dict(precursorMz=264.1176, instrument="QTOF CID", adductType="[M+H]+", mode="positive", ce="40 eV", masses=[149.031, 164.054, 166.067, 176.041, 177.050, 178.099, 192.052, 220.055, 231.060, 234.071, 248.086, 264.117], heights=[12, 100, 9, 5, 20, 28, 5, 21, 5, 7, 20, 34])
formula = C13H17N3OS
smiles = CCc1csc(-c2c(CC)c(CC)n[nH]c2=O)n1
